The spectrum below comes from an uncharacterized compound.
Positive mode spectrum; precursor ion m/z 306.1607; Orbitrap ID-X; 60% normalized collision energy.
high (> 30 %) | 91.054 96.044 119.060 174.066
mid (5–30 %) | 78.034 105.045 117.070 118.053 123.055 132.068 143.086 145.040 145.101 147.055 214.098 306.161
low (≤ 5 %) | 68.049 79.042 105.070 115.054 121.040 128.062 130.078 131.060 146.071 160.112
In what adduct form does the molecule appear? [M+H]+. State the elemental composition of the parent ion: C19H20N3O+. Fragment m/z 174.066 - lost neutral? C10H12. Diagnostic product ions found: 91.054 = benzyl/tropylium. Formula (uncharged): C19H19N3O. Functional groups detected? amide; benzene ring; pyridine; pyrrolidine; imidazole. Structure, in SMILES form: O=C(c1cnc2ccccn12)N1CCC(Cc2ccccc2)C1.
